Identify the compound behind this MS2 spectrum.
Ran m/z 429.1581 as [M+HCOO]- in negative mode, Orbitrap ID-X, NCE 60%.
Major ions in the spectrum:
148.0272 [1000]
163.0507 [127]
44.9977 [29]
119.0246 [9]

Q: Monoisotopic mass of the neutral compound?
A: 384.1598
Q: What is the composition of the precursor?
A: C21H22FN4O5-
Q: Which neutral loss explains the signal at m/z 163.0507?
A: C13H15FN2O3
Q: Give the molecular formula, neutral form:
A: C20H21FN4O3
Q: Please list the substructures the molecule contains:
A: aniline nitrogen; urea; benzene ring; pyrrolidine; aryl fluoride
Q: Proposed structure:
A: Cn1c(=O)oc2cc(NC(=O)NCC3CCN(c4ccc(F)cc4)C3)ccc21
